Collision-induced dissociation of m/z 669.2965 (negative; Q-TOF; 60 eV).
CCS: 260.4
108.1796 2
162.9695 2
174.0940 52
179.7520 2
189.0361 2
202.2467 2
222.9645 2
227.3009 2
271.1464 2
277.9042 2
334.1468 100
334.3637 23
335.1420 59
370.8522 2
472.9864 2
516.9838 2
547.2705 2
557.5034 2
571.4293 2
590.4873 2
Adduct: [2M-H]-
Formula: C21H21NO3
Smiles: O=C(O)c1ccc(CC(=O)N(C2CC2)C2CCc3ccccc32)cc1
